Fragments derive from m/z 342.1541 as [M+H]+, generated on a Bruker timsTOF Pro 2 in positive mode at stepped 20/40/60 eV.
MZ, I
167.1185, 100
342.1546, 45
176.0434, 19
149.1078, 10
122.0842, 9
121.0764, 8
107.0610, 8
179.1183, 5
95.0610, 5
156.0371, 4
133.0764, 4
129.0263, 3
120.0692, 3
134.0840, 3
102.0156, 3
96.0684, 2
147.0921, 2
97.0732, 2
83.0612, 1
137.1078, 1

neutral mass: 341.1463
precursor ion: C15H19F3N5O+
fragments: 179.1183 C10H15N2O+, 176.0434 C6H5F3N3+, 167.1185 C9H15N2O+, 149.1078 C9H13N2+, 121.0764 C7H9N2+
formula: C15H18F3N5O
rdbe: 8
groups: aniline nitrogen, imidazole, pyrimidine, trifluoromethyl
smiles: Cn1ccnc1C1OCCCC1CNc1nccc(C(F)(F)F)n1
